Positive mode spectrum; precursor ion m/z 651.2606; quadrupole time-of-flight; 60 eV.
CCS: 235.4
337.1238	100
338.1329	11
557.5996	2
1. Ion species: [2M+Na]+
2. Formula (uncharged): C14H17F3N4O
3. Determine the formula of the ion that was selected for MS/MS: C28H34F6N8NaO2+
